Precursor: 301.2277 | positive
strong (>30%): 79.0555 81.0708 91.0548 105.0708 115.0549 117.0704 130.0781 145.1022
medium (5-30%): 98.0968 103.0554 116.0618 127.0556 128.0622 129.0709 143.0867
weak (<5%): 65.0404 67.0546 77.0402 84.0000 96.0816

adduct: [M+H]+
candidate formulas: C19H28N2O (+0.9 ppm), C9H26F2N8O (+2.2 ppm), C16H29FN2O2 (-2.9 ppm), C14H28F4N2 (+5.2 ppm), C12H25FN8 (+6.0 ppm); 7 CHNOPSFCl formulas within 10 ppm
formula: C19H28N2O
fragments: 117.0704 C9H9+; 105.0708 C8H9+; 91.0548 C7H7+; 81.0708 C6H9+; 79.0555 C6H7+
diagnostic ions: 91.0548 = benzyl/tropylium
groups: amide, secondary amine, benzene ring
smiles: CC(=O)NC1CCC(NCC2CCc3ccccc3C2)CC1
instrument: Bruker timsTOF Pro 2
collision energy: 60 eV
ccs: 170.0
